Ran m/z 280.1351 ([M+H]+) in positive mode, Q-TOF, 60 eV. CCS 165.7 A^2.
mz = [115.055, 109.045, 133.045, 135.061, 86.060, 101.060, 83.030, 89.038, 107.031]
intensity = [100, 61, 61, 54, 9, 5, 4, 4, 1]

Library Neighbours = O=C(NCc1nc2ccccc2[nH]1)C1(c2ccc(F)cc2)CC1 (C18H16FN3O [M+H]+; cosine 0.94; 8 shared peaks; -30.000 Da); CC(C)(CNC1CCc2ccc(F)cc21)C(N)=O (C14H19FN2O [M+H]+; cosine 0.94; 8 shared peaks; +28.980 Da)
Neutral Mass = 279.1271
Formula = C15H18FNO3
Groups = ester; amide; methoxy; benzene ring; aryl fluoride
Smiles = COC(=O)CCCC(=O)NC1CCc2ccc(F)cc21
